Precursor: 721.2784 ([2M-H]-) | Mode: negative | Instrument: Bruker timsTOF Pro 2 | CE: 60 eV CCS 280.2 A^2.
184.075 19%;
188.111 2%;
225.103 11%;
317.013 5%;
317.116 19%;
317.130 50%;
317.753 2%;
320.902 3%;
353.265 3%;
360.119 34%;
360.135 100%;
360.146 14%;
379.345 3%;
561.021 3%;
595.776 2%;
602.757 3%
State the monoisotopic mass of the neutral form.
361.1426
So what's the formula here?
C21H19N3O3
Sum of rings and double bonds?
14
Please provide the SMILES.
Cc1cc(=O)[nH]cc1C(=O)Nc1ccc(C(=O)NCc2ccccc2)cc1
